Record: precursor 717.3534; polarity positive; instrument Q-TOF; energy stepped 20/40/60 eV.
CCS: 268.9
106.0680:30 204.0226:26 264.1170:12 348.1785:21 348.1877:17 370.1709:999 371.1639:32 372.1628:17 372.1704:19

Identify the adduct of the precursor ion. [2M+Na]+
What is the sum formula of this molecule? C19H23F2N3O
Annotated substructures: amide; benzene ring; piperidine; pyrazole; aryl fluoride
Proposed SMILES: Cc1n[nH]c(C)c1CC(=O)N1CCC(Cc2cccc(F)c2F)CC1
Record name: 1-{4-[(2,3-difluorophenyl)methyl]piperidin-1-yl}-2-(3,5-dimethyl-1H-pyrazol-4-yl)ethan-1-one
